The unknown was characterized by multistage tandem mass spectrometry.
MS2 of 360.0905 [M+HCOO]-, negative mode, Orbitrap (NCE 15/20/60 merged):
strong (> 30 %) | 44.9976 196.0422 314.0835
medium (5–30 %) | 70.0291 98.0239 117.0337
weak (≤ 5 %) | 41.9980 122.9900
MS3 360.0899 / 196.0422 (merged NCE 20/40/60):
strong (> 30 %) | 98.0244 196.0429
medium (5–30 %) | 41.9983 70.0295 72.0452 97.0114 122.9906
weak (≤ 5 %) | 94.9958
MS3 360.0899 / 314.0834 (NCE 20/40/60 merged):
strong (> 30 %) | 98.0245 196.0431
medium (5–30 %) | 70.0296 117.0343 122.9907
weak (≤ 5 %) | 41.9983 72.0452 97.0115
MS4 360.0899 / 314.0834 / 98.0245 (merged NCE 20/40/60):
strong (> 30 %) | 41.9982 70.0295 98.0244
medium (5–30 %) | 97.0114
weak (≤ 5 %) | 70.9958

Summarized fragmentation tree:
C18H18NO5S-, minus CH2O2 gives C17H16NO3S-, minus C13H12OS gives C4H4NO2-
Formula: C17H17NO3S
Smiles: CC(O)(CNC(=O)Cc1ccsc1)c1cc2ccccc2o1
